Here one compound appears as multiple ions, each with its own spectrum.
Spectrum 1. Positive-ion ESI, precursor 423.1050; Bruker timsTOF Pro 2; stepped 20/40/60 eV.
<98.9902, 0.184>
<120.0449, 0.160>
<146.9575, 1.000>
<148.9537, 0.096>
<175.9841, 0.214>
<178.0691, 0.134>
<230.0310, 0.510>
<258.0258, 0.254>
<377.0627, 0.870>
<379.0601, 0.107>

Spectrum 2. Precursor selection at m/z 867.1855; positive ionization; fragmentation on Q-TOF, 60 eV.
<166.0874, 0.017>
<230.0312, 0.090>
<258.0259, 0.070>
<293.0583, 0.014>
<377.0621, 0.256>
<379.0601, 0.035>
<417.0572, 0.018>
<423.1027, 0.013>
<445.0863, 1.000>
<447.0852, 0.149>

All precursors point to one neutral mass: 422.0977 from 423.1050 as [M+H]+; 422.0981 from 867.1855 as [2M+Na]+.
Formula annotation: C19H22N2O5S2
Key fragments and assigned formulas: from the [M+H]+ precursor, 377.0627 C17H17N2O4S2+; 258.0258 C10H12NO3S2+; 230.0310 C9H12NO2S2+; 175.9841 C5H6NO2S2+; 146.9575 C4H3O2S2+
Tentative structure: C1CC(C(=O)Nc2ccccc2C(=O)OCC)CN(S(=O)(=O)c2cccs2)C1
